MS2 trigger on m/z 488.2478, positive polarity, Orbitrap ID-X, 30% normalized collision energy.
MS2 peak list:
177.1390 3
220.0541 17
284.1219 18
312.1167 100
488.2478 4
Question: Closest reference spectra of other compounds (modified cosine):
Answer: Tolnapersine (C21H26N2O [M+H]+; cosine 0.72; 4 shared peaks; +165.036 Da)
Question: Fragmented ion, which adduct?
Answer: [M+H]+
Question: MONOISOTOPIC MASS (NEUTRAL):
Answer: 487.2406
Question: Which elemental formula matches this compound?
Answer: C28H33N5OS
Question: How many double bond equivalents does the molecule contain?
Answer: 15
Question: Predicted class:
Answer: Organoheterocyclic compounds > Diazinanes > Piperazines
Question: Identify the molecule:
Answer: 2-{3-[4-(3-METHYLPHENYL)PIPERAZINE-1-CARBONYL]PIPERIDIN-1-YL}-3-[(4-METHYLPHENYL)SULFANYL]PYRAZINE
Question: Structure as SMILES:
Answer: Cc1ccc(Sc2nccnc2N2CCCC(C(=O)N3CCN(c4cccc(C)c4)CC3)C2)cc1
